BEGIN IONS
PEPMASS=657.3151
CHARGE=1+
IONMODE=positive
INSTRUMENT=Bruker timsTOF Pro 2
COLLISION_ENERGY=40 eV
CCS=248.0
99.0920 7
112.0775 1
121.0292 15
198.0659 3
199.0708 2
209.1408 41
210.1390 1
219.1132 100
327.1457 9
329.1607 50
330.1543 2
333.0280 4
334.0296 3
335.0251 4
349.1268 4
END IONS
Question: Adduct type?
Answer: [2M+H]+
Question: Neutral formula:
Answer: C17H20N4O3
Question: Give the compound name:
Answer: 4-{4-[(3-cyclopropyl-1,2,4-oxadiazol-5-yl)methyl]piperazine-1-carbonyl}phenol
Question: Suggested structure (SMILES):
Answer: o1nc(C2CC2)nc1CN1CCN(C(=O)c2ccc(O)cc2)CC1
